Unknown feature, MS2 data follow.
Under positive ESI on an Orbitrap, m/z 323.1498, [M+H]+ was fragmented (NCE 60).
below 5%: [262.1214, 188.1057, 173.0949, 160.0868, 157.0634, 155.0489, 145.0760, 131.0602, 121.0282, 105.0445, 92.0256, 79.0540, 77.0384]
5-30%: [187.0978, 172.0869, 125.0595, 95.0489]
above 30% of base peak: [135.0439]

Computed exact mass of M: 322.1430. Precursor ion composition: C18H19N4O2+. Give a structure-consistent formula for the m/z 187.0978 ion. C10H11N4+. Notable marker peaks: 135.0439 = methylenedioxybenzyl or methoxybenzoyl. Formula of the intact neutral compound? C18H18N4O2. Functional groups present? amide, methoxy, benzene ring, pyridine, pyrazole. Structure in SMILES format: COc1ccc(C(=O)NCc2cncc(-c3cnn(C)c3)c2)cc1.
